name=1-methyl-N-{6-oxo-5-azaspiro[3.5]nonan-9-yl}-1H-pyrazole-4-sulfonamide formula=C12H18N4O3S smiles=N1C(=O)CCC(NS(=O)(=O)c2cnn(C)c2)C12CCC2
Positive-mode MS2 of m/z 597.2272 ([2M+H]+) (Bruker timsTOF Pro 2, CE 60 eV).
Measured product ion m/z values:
[82.065,19]
[93.071,5]
[94.067,8]
[95.087,10]
[96.081,11]
[110.098,8]
[120.080,5]
[121.066,9]
[137.109,6]
[138.092,100]
[145.007,75]
